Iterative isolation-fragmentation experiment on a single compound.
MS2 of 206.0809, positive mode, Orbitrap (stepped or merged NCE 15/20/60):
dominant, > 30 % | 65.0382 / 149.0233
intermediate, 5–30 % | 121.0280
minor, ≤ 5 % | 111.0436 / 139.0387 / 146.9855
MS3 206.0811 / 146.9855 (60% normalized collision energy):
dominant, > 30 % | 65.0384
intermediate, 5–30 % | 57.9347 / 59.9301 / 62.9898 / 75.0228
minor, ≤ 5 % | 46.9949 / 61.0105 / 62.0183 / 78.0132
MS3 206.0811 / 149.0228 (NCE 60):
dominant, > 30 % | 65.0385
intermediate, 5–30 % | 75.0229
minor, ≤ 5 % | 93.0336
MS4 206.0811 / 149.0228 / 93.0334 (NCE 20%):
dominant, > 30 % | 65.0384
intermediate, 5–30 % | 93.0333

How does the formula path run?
C11H12NO3+, minus C3H7N gives C8H5O3+, minus C2O2 gives C6H5O+
ADDUCT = [M+H]+
FORMULA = C11H11NO3
SMILES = O=C(O)c1ccc(C(=O)NC2CC2)cc1
